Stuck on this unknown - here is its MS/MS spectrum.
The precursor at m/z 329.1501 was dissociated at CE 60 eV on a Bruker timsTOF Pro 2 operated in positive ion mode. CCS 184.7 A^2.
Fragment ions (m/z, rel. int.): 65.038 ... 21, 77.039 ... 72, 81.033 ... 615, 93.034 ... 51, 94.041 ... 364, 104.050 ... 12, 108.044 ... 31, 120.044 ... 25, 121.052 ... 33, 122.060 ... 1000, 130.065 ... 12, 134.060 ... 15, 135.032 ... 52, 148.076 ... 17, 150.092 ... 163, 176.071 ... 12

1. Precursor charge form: [M+H]+
2. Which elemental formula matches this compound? C18H20N2O4
3. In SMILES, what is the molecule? c1ccoc1CNC(=O)C1CC(=O)N(c2ccc(OCC)cc2)C1
4. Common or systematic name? 1-(4-ethoxyphenyl)-N-[(furan-2-yl)methyl]-5-oxopyrrolidine-3-carboxamide
